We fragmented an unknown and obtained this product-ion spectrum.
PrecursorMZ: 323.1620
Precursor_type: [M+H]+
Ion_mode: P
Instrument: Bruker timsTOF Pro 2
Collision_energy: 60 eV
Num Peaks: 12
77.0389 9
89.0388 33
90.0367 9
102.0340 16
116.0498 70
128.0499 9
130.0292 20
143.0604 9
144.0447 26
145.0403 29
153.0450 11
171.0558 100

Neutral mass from [M+H]+: 323.1620 - 1.0073 = 322.1547 Da.
The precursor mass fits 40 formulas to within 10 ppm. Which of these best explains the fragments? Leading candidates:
C17H18N6O +1.6 ppm, 97%
C14H19FN6O2 -2.0 ppm, 94%
C15H23N4O2P -3.5 ppm, 94%
C14H22N6OS -8.9 ppm, 94%
C17H23FN2OS +10.0 ppm, 94%
The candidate C17H18N6O wins on explained fragment intensity; error +1.6 ppm, RDBE 12.
Reading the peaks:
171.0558 C10H7N2O+, loss of C7H12N4
153.0450 C10H5N2+, loss of C7H14N4O
144.0447 C9H6NO+, loss of C8H13N5
143.0604 C9H7N2+, loss of C8H12N4O
130.0292 C8H4NO+, loss of C9H15N5
116.0498 C8H6N+, loss of C9H13N5O
102.0340 C7H4N+, loss of C10H15N5O
89.0388 C7H5+, loss of C10H14N6O
77.0389 C6H5+, loss of C11H14N6O; phenyl
Structure: CCc1nnc2n1CCN(C(=O)c1ccccc1-n1cccn1)C2 (C17H18N6O).
